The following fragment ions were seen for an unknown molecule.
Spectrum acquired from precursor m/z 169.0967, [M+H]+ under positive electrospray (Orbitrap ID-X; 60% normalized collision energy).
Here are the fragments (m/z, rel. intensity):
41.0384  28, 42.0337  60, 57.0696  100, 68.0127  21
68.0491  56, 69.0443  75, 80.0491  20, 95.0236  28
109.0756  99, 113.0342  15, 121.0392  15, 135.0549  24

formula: C8H12N2O2
smiles: CC(C)(C)c1[nH]ncc1C(=O)O
